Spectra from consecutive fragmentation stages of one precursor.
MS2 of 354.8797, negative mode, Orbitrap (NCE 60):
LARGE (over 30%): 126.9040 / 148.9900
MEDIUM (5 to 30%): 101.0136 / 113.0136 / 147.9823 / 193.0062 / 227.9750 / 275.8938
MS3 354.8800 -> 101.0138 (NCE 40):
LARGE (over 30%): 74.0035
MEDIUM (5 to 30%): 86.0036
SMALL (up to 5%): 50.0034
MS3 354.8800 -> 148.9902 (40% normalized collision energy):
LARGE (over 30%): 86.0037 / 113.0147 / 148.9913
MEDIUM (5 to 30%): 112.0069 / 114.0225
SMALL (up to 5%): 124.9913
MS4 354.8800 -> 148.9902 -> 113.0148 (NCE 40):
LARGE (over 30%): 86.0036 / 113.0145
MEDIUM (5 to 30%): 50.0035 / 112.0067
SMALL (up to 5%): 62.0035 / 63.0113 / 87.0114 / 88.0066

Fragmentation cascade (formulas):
C8H5ClIN2O2S- -(CH3IO2S)-> C7H2ClN2- -(ClH)-> C7HN2-
adduct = [M-H]-
formula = C8H6ClIN2O2S
smiles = CS(=O)(=O)c1nc2cc(I)c(Cl)cc2[nH]1
